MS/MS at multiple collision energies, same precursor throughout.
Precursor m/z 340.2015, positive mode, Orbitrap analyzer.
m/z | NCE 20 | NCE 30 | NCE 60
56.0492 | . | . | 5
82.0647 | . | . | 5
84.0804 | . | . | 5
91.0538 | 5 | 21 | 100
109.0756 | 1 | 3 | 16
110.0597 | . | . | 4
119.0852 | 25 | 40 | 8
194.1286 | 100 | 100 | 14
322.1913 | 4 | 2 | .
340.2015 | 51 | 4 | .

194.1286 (C10H16N3O+) rules the low-energy spectrum, and 91.0538 (C7H7+) rules the high-energy one.
1. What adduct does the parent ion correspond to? [M+H]+
2. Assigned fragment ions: 194.1286 C10H16N3O+, 119.0852 C9H11+, 109.0756 C6H9N2+, 91.0538 C7H7+
3. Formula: C20H25N3O2
4. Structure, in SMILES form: C(CC)(C(=O)N1CCC(c2nnc(C3CC3)o2)CC1)c1ccccc1
